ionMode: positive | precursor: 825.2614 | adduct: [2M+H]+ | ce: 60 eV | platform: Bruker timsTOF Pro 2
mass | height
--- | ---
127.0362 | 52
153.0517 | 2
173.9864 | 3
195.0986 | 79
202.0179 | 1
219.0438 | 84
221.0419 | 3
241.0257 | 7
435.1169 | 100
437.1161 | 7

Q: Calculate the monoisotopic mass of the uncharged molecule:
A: 412.1268
Q: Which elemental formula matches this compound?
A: C19H22F2N2O4S
Q: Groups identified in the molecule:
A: amide, sulfonamide, benzene ring, furan, aryl fluoride
Q: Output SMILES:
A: CN(C)S(=O)(=O)c1ccc(C(=O)NC2(c3ccc(F)cc3F)CCCCC2)o1
